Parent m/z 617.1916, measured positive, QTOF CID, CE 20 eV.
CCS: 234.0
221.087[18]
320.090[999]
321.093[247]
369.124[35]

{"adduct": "[2M+Na]+", "neutral_mass": "297.1001", "formula": "C17H15NO4"}
